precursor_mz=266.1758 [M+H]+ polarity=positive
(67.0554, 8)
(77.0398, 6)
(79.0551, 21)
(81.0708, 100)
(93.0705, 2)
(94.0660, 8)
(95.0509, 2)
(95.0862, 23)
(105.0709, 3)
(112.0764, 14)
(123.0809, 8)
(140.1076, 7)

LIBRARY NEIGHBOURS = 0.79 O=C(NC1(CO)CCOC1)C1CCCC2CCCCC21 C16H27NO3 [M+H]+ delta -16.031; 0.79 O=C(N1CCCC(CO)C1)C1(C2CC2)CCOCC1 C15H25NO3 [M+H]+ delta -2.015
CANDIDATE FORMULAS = C8H23N7OS (+0.2 ppm), C15H23NO3 (+2.8 ppm), C13H25F2NS (+3.6 ppm), C10H24ClN5O (+6.0 ppm), C8H20FN7O2 (+8.6 ppm); 9 CHNOPSFCl formulas within 10 ppm
FORMULA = C15H23NO3
FRAGMENTS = 140.1076 C8H14NO+, 123.0809 C8H11O+, 112.0764 C6H10NO+, 95.0862 C7H11+, 94.0660 C6H8N+, 81.0708 C6H9+, 79.0551 C6H7+, 67.0554 C5H7+
SMILES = C=CCC1(C(=O)NC2CCC(C(=O)O)CC2)CCC1
NAME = 4-[1-(prop-2-en-1-yl)cyclobutaneamido]cyclohexane-1-carboxylic acid
INSTRUMENT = Bruker timsTOF Pro 2
COLLISION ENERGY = 40 eV
CCS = 166.1
